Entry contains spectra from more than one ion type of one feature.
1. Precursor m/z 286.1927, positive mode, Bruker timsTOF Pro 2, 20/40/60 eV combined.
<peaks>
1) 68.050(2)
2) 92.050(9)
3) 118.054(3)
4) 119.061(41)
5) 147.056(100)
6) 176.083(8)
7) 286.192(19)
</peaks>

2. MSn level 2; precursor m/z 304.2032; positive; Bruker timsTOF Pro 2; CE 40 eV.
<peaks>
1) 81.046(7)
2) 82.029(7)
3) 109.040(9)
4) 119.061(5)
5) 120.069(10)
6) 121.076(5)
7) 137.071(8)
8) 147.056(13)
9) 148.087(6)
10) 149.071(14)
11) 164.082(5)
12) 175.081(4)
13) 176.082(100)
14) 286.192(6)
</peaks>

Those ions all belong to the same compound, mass 303.1960 from 286.1927 as [M+H-H2O]+, 303.1959 from 304.2032 as [M+H]+.
Formula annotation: C17H25N3O2. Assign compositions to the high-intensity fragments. from the [M+H-H2O]+ precursor, 176.083 C9H10N3O+, 147.056 C8H7N2O+, 119.061 C7H7N2+. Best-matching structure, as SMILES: CC(C)(CNC(=O)c1cnc(C2CC2)nc1)C1(O)CCCC1.
